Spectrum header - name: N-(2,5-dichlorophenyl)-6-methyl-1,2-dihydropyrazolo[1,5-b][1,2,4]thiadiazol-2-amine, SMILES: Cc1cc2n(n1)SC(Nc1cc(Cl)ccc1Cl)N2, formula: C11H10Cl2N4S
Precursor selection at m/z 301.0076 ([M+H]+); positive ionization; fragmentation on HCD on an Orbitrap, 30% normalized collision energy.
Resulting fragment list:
short [0-5%]: 98.071 [C4H8N3+]	267.020 [C11H9Cl2N4+]. medium [5-30%]: 100.076	161.987 [C6H6Cl2N+]. tall [30-100%]: 140.028 [C5H6N3S+].
